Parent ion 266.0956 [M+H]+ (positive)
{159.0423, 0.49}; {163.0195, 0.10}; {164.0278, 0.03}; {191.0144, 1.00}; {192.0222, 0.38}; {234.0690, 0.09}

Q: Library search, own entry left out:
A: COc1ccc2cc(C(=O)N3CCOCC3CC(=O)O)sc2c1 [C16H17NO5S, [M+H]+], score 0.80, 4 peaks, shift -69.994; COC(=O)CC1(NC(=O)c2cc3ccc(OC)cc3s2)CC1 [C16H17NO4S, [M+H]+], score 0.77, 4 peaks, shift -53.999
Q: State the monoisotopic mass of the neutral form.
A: 265.0885
Q: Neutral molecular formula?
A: C12H15N3O2S
Q: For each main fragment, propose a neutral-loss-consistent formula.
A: 192.0222 C8H6N3OS+, 191.0144 C8H5N3OS+, 159.0423 C8H5N3O+
Q: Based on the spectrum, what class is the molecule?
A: 2-benzimidazolylcarbamic acid esters
Q: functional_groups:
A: methoxy, carbamate, thioether, benzene ring, imidazole
Q: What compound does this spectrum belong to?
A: albendazole
Q: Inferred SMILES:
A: CCCSc1ccc2nc(NC(=O)OC)[nH]c2c1
Q: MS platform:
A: Orbitrap ID-X
Q: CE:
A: 60% (normalized)
